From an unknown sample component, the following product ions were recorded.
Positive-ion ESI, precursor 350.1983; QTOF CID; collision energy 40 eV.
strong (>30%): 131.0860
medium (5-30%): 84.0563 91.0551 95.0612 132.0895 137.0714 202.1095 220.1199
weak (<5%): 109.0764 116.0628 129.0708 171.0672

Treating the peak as [M+H]+ leaves a neutral of 350.1983 - 1.0073 = 349.1910 Da.
Entry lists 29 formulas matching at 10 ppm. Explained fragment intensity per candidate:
C17H24FN5O2 -1.1 ppm, 100%
C20H23N5O +2.2 ppm, 100%
C18H28N3O2P -2.5 ppm, 100%
Result: C20H23N5O (+2.2 ppm, RDBE 12). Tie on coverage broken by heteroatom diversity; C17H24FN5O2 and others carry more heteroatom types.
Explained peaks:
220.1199 C10H14N5O+, loss of C10H10
202.1095 C10H12N5+, loss of C10H12O
137.0714 C7H9N2O+, loss of C13H15N3
131.0860 C10H11+, loss of C10H13N5O
129.0708 C10H9+, loss of C10H15N5O
95.0612 C5H7N2+, loss of C15H17N3O
91.0551 C7H7+, loss of C13H17N5O; benzyl/tropylium
84.0563 C3H6N3+, loss of C17H18N2O
Hence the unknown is C1Cc2ccccc2C(n2nccc2NC(=O)CCc2ccnn2C)C1, corresponding to C20H23N5O.
